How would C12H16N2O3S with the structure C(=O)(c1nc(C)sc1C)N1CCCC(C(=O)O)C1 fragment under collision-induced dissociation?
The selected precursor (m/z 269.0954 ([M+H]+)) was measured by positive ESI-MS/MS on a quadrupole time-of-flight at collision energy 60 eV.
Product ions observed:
mz & RelativeIntensity % & Annotation \\
140.0174 & 56 & C6H6NOS+ \\
112.0219 & 6 & C5H6NS+ \\
98.9904 & 100 &  \\
83.9670 & 15 &  \\
70.9956 & 85 &  \\
CCS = 156.5
